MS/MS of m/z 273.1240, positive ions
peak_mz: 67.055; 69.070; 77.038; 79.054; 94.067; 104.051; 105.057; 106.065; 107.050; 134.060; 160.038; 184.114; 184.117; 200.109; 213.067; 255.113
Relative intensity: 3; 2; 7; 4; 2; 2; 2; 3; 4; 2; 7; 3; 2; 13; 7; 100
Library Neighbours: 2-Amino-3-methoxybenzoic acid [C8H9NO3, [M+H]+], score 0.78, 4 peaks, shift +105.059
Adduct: [M+H]+
Formula: C15H16N2O3
Fragments: 255.113 C15H15N2O2+; 200.109 C13H14NO+; 160.038 C9H6NO2+
Groups: carboxylic acid; amide; nitrile; benzene ring
Smiles: Cc1ccc(C(=O)O)cc1NC(=O)C1(C#N)CCCC1
Name: 3-(1-cyanocyclopentaneamido)-4-methylbenzoic acid
Instrument: Bruker timsTOF Pro 2
Collision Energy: 20/40/60 eV combined
Ccs: 166.8
